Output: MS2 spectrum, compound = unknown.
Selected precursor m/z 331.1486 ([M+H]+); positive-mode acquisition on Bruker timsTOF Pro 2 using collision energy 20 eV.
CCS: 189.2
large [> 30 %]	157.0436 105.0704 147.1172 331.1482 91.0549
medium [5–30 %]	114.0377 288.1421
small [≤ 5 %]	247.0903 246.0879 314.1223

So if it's [M+H]+, the molecule itself is 331.1486 - 1.0073 = 330.1413 Da.
My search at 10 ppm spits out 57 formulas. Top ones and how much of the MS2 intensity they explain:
C15H23FN2O3S -0.1 ppm, 97%
C18H22N2O2S +3.4 ppm, 98%
C17H24ClFO3 +4.6 ppm, 92%
C13H23ClN6S +6.0 ppm, 97%
C15H26N2O2S2 -6.8 ppm, 95%
m/z 288.1421 fits C18H22N2O2S (as C17H22NOS+) and rules out C13H23ClN6S.
The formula C18H22N2O2S best accounts for the observed fragments, at +3.4 ppm and RDBE 9.
So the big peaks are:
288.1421 C17H22NOS+, loss of isocyanic acid (CHNO)
247.0903 C13H15N2OS+, loss of C5H8O
157.0436 C6H9N2OS+, loss of C12H14O
147.1172 C11H15+, loss of C7H8N2O2S
114.0377 C5H8NS+, loss of C13H15NO2
91.0549 C7H7+, loss of C11H16N2O2S; benzyl/tropylium
Best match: CCC(C)C(C(=O)Nc1cc(C(N)=O)sc1C)c1ccccc1 [C18H22N2O2S]
